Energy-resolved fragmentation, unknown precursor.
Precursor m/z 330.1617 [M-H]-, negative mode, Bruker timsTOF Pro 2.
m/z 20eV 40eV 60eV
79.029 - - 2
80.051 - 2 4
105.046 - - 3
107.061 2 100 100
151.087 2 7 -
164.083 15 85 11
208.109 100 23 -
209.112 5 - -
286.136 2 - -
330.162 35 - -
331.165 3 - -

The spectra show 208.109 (C10H14N3O2-) as the strongest signal at low energy, with 107.061 (C6H7N2-) taking its place at high energy.
{"fragments": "208.109 C10H14N3O2-; 164.083 C8H10N3O-; 107.061 C6H7N2-", "formula": "C18H22FN3O2", "smiles": "C1(C)Cc2c(C(=O)N(C)CCc3ccc(F)cc3)n[nH]c2C(C)O1"}
